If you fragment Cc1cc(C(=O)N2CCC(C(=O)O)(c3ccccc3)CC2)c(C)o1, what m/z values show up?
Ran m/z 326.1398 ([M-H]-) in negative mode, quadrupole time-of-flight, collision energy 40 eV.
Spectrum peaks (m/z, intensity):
63.0078 (3), 93.0328 (34, C6H5O-), 95.0487 (69, C6H7O-), 105.0316 (42), 108.0437 (11, C6H6NO-), 117.0701 (26, C9H9-), 122.0375 (10, C7H6O2-), 149.0461 (70), 164.0707 (100, C9H10NO2-), 238.1241 (10, C16H16NO-), 282.1516 (50, C18H20NO2-)
Collision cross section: 266.1
